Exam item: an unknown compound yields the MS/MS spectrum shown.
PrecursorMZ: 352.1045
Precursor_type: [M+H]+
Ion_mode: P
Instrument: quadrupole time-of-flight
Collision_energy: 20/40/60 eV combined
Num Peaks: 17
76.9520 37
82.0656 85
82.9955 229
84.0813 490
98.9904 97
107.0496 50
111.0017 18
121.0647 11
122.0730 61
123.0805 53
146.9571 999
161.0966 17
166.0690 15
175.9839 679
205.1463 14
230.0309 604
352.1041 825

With [M+H]+ as the ion type, we get M = 352.1045 - 1.0073 = 351.0972.
Accurate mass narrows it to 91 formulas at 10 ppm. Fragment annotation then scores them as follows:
C14H22FNO4S2 -0.6 ppm, 98%
C15H21ClF2NO2P +1.6 ppm, 89%
C13H18FNO9 +1.9 ppm, 89%
C17H21NO3S2 +2.7 ppm, 98%
Rather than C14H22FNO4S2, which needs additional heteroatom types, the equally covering C17H21NO3S2 is selected (+2.7 ppm, RDBE 8).
Assign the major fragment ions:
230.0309 C9H12NO2S2+, loss of C8H10O
175.9839 C5H6NO2S2+, loss of C12H16O
146.9571 C4H3O2S2+, loss of C13H19NO
122.0730 C8H10O+, loss of C9H12NO2S2
84.0813 C5H10N+, loss of C12H12O3S2; tetrahydropyridinium (piperidine type)
82.9955 C4H3S+, loss of C13H19NO3S
82.0656 C5H8N+, loss of C12H14O3S2
Matched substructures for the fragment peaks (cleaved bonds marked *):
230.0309 *C1CCN(S(=O)(=O)c2ccsc2)CC1
146.9571 *S(=O)(=O)c1ccsc1
122.0730 *Oc1ccc(C)c(C)c1
84.0813 *C1CCN(*)CC1
Correct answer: Cc1ccc(OC2CCN(S(=O)(=O)c3ccsc3)CC2)cc1C with formula C17H21NO3S2
